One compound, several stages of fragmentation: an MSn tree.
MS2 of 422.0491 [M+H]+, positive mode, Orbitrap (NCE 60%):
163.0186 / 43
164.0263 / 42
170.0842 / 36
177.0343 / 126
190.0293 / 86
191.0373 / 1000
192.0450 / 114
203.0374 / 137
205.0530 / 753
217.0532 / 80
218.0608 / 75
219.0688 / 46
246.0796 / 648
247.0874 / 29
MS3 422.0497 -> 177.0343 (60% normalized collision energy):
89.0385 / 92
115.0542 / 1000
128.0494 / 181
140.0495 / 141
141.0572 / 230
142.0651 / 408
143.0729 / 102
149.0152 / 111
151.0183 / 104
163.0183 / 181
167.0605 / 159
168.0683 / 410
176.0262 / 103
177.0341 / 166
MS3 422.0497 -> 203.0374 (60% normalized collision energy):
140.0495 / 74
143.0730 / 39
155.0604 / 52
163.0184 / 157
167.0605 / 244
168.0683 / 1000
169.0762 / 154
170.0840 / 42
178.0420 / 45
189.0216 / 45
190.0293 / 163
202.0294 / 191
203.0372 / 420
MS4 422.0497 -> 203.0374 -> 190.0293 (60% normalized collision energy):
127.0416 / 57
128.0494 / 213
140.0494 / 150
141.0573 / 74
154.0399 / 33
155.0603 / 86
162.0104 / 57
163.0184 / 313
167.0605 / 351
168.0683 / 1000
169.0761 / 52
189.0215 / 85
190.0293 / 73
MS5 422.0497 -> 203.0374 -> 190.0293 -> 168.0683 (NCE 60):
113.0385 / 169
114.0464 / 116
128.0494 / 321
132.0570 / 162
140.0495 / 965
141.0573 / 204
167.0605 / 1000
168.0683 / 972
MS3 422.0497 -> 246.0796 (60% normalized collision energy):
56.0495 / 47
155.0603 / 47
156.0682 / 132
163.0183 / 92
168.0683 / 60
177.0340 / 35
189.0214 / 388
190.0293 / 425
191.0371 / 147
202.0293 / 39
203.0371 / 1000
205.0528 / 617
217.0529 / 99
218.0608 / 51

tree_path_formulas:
C19H18Cl2N3O2S+ -(C8H10ClNO2S)-> C11H8ClN2+ -(CH)-> C10H7ClN2+
C19H18Cl2N3O2S+ -(C6H5ClO2S)-> C13H13ClN3+
Question: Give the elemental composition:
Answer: C19H17Cl2N3O2S
Question: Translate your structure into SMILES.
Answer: O=S(=O)(c1ccc(Cl)cc1)N1CCN(c2ccnc3cc(Cl)ccc23)CC1
